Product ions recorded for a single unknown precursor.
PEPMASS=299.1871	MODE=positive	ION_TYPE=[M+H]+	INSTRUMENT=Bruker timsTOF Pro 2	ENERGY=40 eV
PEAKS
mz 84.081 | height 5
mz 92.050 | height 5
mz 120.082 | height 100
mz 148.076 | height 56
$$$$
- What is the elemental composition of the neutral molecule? C17H22N4O
- Predicted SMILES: O=C(CCCc1ccccn1)N1CCCC(n2cccn2)C1
- Which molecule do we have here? 1-[3-(1H-pyrazol-1-yl)piperidin-1-yl]-4-(pyridin-2-yl)butan-1-one
